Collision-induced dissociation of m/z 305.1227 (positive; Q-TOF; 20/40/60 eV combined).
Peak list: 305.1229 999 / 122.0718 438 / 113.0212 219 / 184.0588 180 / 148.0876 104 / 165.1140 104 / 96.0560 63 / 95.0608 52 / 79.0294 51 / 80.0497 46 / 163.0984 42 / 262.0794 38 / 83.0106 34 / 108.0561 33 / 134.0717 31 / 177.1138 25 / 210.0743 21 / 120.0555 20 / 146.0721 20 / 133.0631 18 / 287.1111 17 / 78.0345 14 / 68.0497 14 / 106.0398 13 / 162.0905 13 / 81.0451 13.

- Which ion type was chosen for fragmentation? [M+H]+
- Mass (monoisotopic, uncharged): 304.1147
- Precursor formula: C12H16F3N4O2+
- Note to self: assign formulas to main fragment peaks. 184.0588 C6H9F3NO2+, 165.1140 C8H13N4+, 122.0718 C6H8N3+, 113.0212 C3H4F3O+, 96.0560 C4H6N3+, 95.0608 C5H7N2+, 80.0497 C5H6N+, 79.0294 C4H3N2+
- Note: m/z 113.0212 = C3H4F3O+
- Interpret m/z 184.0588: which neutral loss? C6H7N3
- Formula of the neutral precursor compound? C12H15F3N4O2
- Equivalents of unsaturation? 6
- Does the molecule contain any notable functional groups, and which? amide; aniline nitrogen; piperazine; pyrimidine; trifluoromethyl
- Suggested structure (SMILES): O=C(COCC(F)(F)F)N1CCN(c2ncccn2)CC1
